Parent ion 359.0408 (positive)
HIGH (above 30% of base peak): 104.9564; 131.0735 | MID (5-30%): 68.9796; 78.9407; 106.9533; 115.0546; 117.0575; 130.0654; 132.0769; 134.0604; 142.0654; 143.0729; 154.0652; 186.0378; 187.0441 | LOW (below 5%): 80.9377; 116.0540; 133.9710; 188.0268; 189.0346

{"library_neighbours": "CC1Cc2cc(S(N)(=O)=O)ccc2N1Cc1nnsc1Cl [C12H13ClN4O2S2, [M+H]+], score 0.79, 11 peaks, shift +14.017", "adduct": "[M+H]+", "candidate_formulas": "C13H15ClN4O2S2 (+2.9 ppm), C10H14Cl2F2N6S (-2.9 ppm), C9H11ClF3N6O2P (+3.8 ppm), C11H14ClF3N4S2 (+9.7 ppm); 166 CHNOPSFCl formulas within 10 ppm", "formula": "C13H15ClN4O2S2", "fragments": "131.0735 C9H9N+, 130.0654 C9H8N+, 117.0575 C8H7N+, 115.0546 C9H7+", "rdbe": "8", "name": "1-[(5-chloro-1,2,3-thiadiazol-4-yl)methyl]-N,N-dimethyl-2,3-dihydro-1H-indole-5-sulfonamide", "smiles": "c1cc(S(=O)(=O)N(C)C)cc2c1N(Cc1nnsc1Cl)CC2", "instrument": "Bruker timsTOF Pro 2", "collision_energy": "60 eV", "ccs": "179.6"}
